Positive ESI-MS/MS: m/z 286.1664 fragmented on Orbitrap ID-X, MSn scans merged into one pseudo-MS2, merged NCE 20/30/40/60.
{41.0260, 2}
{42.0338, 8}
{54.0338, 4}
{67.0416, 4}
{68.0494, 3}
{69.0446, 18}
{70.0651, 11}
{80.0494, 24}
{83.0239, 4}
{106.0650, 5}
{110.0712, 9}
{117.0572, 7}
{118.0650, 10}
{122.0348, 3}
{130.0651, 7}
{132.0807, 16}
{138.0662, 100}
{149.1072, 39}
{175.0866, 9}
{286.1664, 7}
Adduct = [M+H]+
Formula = C15H19N5O
Smiles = n1c(C)cc(NC(=O)N2CCCC2c2cccnc2)n1C
